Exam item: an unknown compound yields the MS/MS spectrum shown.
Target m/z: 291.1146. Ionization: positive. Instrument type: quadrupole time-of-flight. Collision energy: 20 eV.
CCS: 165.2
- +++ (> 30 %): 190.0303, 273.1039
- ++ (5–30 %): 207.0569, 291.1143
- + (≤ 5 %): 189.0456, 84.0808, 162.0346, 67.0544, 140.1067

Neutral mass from [M+H]+: 291.1146 - 1.0073 = 290.1073 Da.
How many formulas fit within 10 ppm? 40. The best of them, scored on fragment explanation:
C7H17ClF2N6O2 +1.3 ppm, 99%
C15H15FN2O3 +2.3 ppm, 100%
C18H14N2O2 +6.2 ppm, 100%
C8H12F2N8O2 +7.6 ppm, 100%
C18H14N2O2 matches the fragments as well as C15H15FN2O3; still, the formula is C15H15FN2O3 (+2.3 ppm, RDBE 9).
Peak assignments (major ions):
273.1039 C15H14FN2O2+, loss of water (H2O)
207.0569 C10H8FN2O2+, loss of C5H8O
190.0303 C10H5FNO2+, loss of C5H11NO
189.0456 C10H6FN2O+, loss of C5H10O2
Product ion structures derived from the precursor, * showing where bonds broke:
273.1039 *C1CCCC1NC(=O)c1ncoc1-c1ccc(F)cc1
207.0569 *NC(=O)c1ncoc1-c1ccc(F)cc1
190.0303 *C(=O)c1ncoc1-c1ccc(F)cc1
This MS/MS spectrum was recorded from O=C(NC1CCCC1O)c1ncoc1-c1ccc(F)cc1, which has the formula C15H15FN2O3.
